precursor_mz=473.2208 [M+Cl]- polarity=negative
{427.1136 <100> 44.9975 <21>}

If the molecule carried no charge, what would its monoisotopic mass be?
438.2519
Molecular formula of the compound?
C26H34N2O4
Propose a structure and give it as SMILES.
Cc1ccc(C)c(OCC(=O)NC2CCCCC2NC(=O)COc2cc(C)ccc2C)c1
Which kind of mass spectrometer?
Orbitrap ID-X
CE:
15% (normalized)
